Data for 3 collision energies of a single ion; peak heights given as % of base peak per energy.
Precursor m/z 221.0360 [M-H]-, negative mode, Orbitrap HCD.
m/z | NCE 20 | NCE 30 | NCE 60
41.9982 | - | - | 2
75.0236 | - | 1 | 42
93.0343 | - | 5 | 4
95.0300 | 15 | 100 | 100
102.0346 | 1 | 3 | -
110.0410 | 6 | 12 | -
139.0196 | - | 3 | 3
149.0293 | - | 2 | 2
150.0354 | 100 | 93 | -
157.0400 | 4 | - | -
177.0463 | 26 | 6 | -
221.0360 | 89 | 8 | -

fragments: 177.0463 C9H6FN2O-, 95.0300 C6H4F-, 75.0236 C6H3-
formula: C10H7FN2O3
smiles: O=C(O)c1nn(-c2ccccc2F)cc1O
name: 1-(2-fluorophenyl)-4-hydroxy-1H-pyrazole-3-carboxylic acid
